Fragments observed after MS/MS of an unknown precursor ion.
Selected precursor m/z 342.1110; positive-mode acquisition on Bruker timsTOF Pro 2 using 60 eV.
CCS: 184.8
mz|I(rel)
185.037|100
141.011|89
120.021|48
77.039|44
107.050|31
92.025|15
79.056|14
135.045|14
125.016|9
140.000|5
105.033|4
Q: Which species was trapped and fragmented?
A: [M+H]+
Q: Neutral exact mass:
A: 341.1030
Q: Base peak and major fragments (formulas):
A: 185.037 C9H10ClO2+, 141.011 C7H6ClO+, 77.039 C6H5+
Q: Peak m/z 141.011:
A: C7H6ClO+
Q: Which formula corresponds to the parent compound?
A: C16H20ClNO5
Q: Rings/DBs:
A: 7
Q: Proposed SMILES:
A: COc1cc(CNC(=O)C2CCC(C(=O)O)C2)cc(Cl)c1OC
